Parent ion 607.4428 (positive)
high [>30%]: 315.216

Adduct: [2M+Na]+
Formula: C16H28N4O
Fragments: 315.216 C16H28N4NaO+
Instrument: Bruker timsTOF Pro 2
Collision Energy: stepped 20/40/60 eV
Ccs: 234.3
